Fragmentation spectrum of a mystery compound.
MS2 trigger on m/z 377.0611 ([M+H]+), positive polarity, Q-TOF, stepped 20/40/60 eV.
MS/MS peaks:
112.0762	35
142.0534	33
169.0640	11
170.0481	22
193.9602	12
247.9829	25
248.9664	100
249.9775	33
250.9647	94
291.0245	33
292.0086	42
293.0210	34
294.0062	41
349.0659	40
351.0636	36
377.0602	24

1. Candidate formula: C16H17BrN4O2
2. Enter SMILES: CC1(C)C(=O)NCCN1C(=O)c1cn(-c2ccc(Br)cc2)cn1
